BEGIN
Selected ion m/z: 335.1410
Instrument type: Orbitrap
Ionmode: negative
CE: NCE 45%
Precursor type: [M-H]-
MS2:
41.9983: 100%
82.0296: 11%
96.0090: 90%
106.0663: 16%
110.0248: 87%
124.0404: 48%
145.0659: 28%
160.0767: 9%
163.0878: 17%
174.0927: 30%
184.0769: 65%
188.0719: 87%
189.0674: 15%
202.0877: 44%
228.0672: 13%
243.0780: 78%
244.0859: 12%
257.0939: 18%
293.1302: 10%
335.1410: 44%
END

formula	C20H20N2O3
smiles	Cc1cccc(NC(=O)CN2C(=O)C3C4C=CC(C5CC45)C3C2=O)c1
